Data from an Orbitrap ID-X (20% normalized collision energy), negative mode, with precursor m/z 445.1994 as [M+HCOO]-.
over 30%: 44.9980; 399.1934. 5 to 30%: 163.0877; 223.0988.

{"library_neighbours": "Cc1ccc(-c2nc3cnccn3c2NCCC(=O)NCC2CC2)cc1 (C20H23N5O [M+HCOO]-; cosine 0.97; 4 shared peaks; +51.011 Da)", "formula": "C23H24N6O", "smiles": "c1(C(C)NC(=O)CCNc2c(-c3ccc(C)cc3)nc3cnccn23)ccccn1"}
